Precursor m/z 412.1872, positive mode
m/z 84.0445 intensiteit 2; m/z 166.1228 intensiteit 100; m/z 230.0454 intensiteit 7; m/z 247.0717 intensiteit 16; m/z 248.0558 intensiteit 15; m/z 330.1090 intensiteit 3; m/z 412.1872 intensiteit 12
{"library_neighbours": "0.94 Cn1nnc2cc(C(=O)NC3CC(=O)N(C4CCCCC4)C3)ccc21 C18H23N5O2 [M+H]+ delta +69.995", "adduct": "[M+H]+", "candidate_formulas": "C15H31ClN5O4P (-0.7 ppm), C23H29N3S2 (-0.9 ppm), C22H25N3O5 (+1.2 ppm), C19H29ClF3NO3 (+2.7 ppm); 57 CHNOPSFCl formulas within 5 ppm", "formula": "C22H25N3O5", "fragments": "330.1090 C16H16N3O5+; 247.0717 C12H11N2O4+; 230.0454 C12H8NO4+; 166.1228 C10H16NO+", "smiles": "O=C(NC1CC(=O)N(C2CCCCC2)C1)c1ncoc1-c1ccc2c(c1)OCCO2", "name": "N-(1-cyclohexyl-5-oxopyrrolidin-3-yl)-5-(2,3-dihydro-1,4-benzodioxin-6-yl)-1,3-oxazole-4-carboxamide", "instrument": "Orbitrap ID-X", "collision_energy": "20% (normalized)"}
